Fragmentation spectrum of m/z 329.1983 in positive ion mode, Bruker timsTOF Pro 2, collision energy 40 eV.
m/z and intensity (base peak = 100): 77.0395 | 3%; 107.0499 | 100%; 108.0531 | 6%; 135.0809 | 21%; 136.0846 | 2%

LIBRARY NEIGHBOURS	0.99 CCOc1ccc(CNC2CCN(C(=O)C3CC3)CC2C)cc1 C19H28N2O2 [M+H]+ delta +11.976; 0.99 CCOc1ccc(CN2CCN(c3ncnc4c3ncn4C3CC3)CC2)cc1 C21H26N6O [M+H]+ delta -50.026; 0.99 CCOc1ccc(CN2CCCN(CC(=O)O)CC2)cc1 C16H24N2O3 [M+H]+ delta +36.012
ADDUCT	[M+H]+
FORMULA	C18H24N4O2
PRECURSOR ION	C18H25N4O2+
DIAGNOSTIC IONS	107.0499 = hydroxybenzyl, 77.0395 = phenyl
SMILES	CCOc1ccc(CN2CCN(C(=O)c3cn[nH]c3C)CC2)cc1
